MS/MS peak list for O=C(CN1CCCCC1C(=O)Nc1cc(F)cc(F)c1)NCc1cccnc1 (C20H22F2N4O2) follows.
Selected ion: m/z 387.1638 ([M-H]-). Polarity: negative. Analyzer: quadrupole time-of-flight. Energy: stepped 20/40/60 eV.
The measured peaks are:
#peak_mz	relative abundance	annotation
128.0320	999	C6H4F2N-
258.1255	168	C14H16N3O2-
108.0260	70	C6H3FN-
88.0198	48	C6H2N-
CCS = 190.7
